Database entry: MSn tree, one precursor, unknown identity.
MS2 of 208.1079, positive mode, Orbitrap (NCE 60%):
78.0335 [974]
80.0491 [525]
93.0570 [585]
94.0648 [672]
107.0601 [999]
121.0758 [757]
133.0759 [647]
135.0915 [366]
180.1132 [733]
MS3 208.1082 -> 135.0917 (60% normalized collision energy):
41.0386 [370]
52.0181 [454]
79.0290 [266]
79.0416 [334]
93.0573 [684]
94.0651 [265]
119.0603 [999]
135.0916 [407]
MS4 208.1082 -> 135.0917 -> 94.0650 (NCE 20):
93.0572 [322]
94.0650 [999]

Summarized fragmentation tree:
C10H14N3O2+ -(C2H3NO2)-> C8H11N2+ -(C2H3N)-> C6H8N+
1. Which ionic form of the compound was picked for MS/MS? [M+H]+
2. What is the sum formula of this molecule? C10H13N3O2
3. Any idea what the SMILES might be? C1CNCCN1c1ccnc(C(=O)O)c1
